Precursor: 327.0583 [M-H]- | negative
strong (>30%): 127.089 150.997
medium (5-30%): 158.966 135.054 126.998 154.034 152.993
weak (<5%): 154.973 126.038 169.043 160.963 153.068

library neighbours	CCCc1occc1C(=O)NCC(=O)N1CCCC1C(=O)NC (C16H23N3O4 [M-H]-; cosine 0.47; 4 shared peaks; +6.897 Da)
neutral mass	328.0648
candidate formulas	C14H17ClN2O3S (+2.2 ppm), C19H14ClFO2 (-3.2 ppm), C13H22Cl2O3S (-3.3 ppm), C9H18Cl2N6OS (+4.8 ppm), C14H14ClFN2O4 (+9.0 ppm); 94 CHNOPSFCl formulas within 10 ppm
formula	C14H17ClN2O3S
smiles	NC(=O)C1CCCN(C(=O)CS(=O)c2cccc(Cl)c2)C1
name	1-[2-(3-chlorobenzenesulfinyl)acetyl]piperidine-3-carboxamide
instrument	Bruker timsTOF Pro 2
collision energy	40 eV
ccs	171.9
